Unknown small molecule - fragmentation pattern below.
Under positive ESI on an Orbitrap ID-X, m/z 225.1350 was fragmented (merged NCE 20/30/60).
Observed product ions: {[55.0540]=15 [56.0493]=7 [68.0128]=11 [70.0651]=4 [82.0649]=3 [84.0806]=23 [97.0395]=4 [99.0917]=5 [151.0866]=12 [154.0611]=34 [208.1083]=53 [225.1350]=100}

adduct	[M+H]+
formula	C10H16N4O2
rdbe	5
smiles	c1(N2CCC(N)CC2)cc(=O)n(C)c(=O)[nH]1
